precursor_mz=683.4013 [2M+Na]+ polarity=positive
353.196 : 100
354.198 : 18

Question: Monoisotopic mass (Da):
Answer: 330.2056
Question: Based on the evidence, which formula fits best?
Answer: C18H26N4O2
Question: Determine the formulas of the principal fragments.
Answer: 353.196 C18H26N4NaO2+
Question: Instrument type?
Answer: Bruker timsTOF Pro 2
Question: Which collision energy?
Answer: 20 eV
Question: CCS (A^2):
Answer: 265.6
